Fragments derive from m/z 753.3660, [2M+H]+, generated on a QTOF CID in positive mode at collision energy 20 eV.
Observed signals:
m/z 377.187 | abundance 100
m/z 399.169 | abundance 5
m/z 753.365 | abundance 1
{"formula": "C23H24N2O3", "fragments": "377.187 C23H25N2O3+"}
